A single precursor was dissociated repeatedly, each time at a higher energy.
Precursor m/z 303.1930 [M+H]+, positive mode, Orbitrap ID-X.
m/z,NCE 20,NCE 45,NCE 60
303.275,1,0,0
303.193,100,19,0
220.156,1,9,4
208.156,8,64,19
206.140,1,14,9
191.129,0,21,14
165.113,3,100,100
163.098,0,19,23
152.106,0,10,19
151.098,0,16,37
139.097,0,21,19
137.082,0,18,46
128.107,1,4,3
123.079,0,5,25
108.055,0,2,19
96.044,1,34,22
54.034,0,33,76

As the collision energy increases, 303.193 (C15H23N6O+) gives way to 165.113 (C8H13N4+) as the dominant ion.
Fragments	208.156 C10H18N5+, 206.140 C10H16N5+, 191.129 C10H15N4+, 165.113 C8H13N4+, 163.098 C8H11N4+, 152.106 C7H12N4+, 151.098 C7H11N4+, 139.097 C6H11N4+
Formula	C15H22N6O
Smiles	CCNc1nccc(N2CCN(Cc3cnoc3C)CC2)n1
Name	N-ethyl-4-{4-[(5-methyl-1,2-oxazol-4-yl)methyl]piperazin-1-yl}pyrimidin-2-amine
